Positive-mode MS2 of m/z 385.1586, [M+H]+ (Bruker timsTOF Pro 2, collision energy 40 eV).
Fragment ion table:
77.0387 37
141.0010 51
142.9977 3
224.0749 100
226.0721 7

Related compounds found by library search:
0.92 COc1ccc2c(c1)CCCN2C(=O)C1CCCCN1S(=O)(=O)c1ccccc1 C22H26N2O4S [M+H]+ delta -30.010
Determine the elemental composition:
C21H24N2O3S
MS2 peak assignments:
224.0749 C11H14NO2S+; 141.0010 C6H5O2S+; 77.0387 C6H5+
Proposed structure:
CC1Cc2ccccc2N1C(=O)C1CCCCN1S(=O)(=O)c1ccccc1
